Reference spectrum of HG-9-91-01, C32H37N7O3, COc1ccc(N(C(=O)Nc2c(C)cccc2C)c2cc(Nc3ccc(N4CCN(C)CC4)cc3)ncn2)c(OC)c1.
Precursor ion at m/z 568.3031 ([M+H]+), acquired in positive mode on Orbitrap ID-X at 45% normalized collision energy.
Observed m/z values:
mz = np.array([421.2366,377.1987,183.0807,214.1346,184.0843,131.0855,388.2021,268.1563,406.2126,286.1677,58.0650,132.0890])
intensity = np.array([100,31,21,19,10,10,10,6,5,5,4,4])
